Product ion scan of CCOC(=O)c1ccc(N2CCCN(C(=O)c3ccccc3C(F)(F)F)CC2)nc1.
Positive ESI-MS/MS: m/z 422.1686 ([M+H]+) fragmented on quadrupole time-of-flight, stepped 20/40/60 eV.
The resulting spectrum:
Minor (up to 5%): 205.098, 182.042, 177.067, 233.129, 204.114. Moderate (5 to 30%): 145.026, 376.128, 230.080. Major (over 30%): 422.171, 173.022.
Ion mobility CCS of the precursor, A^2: 188.9
